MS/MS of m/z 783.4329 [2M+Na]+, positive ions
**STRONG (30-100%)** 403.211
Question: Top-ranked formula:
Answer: C22H28N4O2
Question: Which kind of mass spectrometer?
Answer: Bruker timsTOF Pro 2
Question: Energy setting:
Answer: 20/40/60 eV combined
Question: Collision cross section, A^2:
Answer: 280.7
